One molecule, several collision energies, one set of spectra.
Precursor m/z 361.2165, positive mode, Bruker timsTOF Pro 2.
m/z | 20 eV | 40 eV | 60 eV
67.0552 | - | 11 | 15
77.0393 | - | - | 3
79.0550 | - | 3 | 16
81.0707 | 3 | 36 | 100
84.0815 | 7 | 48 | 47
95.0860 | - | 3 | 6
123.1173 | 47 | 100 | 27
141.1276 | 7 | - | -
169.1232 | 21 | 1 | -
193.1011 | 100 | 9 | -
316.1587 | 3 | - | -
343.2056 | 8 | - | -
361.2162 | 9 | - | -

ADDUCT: [M+H]+
FRAGMENTS: 169.1232 C10H17O2+; 123.1173 C9H15+; 84.0815 C5H10N+; 81.0707 C6H9+; 79.0550 C6H7+; 67.0552 C5H7+
FORMULA: C17H32N2O4S
SMILES: CN(C)S(=O)(=O)C1CCCN(C(=O)C(C)(C)C2CCC(O)CC2)C1
